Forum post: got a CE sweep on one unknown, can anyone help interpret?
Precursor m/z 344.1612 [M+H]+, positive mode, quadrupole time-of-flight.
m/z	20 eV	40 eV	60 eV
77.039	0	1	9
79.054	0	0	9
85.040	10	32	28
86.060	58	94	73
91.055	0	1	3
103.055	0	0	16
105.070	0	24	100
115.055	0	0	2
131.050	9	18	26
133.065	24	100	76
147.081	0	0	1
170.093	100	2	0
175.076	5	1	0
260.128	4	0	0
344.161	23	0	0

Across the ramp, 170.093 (C7H12N3O2+) is the base peak at the low end and 105.070 (C8H9+) at the high end.
Question: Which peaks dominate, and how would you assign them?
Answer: 170.093 C7H12N3O2+, 133.065 C9H9O+, 131.050 C9H7O+, 105.070 C8H9+, 103.055 C8H7+, 86.060 C4H8NO+, 85.040 C3H5N2O+
Question: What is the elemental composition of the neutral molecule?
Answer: C18H21N3O4
Question: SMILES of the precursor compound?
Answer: Cc1nnc(C2COCCN2C(=O)CC2CCOc3ccccc32)o1
Question: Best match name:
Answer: 2-(3,4-dihydro-2H-1-benzopyran-4-yl)-1-[3-(5-methyl-1,3,4-oxadiazol-2-yl)morpholin-4-yl]ethan-1-one
